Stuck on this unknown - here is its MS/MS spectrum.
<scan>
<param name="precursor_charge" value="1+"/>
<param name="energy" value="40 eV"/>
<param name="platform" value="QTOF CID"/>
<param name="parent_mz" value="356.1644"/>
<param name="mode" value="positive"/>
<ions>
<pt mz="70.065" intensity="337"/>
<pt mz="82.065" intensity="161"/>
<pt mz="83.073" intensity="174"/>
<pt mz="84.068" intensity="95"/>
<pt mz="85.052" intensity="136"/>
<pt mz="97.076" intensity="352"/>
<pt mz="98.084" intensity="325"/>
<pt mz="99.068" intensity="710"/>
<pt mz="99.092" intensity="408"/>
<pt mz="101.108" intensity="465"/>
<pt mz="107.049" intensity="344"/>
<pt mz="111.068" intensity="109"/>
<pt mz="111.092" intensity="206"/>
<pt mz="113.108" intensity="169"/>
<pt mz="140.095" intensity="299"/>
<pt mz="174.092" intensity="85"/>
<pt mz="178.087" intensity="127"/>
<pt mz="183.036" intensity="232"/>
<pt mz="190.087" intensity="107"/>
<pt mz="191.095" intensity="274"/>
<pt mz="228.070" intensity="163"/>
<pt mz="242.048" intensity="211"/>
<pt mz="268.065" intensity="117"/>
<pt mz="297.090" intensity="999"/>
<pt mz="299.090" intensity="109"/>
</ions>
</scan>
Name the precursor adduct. [M+H]+. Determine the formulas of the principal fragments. 297.090 C13H17N2O4S+, 101.108 C5H13N2+, 99.068 C5H9NO+. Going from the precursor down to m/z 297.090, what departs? C3H9N. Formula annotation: C16H25N3O4S. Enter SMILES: CC(C)NS(=O)(=O)c1ccc(OCC(=O)N2CCN(C)CC2)cc1.
